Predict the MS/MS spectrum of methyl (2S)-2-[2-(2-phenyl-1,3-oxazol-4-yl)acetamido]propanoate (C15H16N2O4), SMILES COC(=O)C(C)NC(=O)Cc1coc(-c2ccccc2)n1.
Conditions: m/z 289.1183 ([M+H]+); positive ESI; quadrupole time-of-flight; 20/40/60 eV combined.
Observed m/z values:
ABUNDANT (>30%): 103.055, 186.056 [C11H8NO2+], 229.098 [C13H13N2O2+]
LESS ABUNDANT (5-30%): 77.039 [C6H5+], 104.062, 130.066 [C9H8N+], 158.061 [C10H8NO+], 289.119 [C15H17N2O4+]
